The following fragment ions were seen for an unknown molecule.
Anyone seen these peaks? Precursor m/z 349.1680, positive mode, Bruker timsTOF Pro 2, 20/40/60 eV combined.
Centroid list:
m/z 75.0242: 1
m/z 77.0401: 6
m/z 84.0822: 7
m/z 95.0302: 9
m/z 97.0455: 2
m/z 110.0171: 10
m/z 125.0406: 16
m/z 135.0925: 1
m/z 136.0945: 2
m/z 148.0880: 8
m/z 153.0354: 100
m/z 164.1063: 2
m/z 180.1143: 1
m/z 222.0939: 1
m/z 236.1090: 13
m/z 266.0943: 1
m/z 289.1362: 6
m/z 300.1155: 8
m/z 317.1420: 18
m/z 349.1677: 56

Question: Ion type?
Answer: [M+H]+
Question: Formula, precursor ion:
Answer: C17H22FN4O3+
Question: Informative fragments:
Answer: 84.0822 = tetrahydropyridinium (piperidine type)
Question: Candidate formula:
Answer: C17H21FN4O3
Question: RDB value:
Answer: 9
Question: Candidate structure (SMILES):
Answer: COCc1n[nH]c(C2CCCCN2C(=O)c2cccc(OC)c2F)n1
